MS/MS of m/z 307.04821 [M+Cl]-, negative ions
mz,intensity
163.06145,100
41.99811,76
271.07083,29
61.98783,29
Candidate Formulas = C9H13ClN6O2 (-0.2 ppm), C10H16F3O3P (-0.4 ppm), C8H13N6O3P (+0.5 ppm), C9H12F4N2O3 (+1.5 ppm); 15 CHNOPSFCl formulas within 5 ppm
Formula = C9H13ClN6O2
Fragments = 271.07083 C9H12ClN6O2-, 41.99811 CNO-
Class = Pyrimidines and pyrimidine derivatives
Smiles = Cc1ncc(CNC(=O)N(CCCl)N=O)c(N)n1
Name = Nimustine
Instrument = Orbitrap ID-X
Collision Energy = NCE 15/20/60 merged
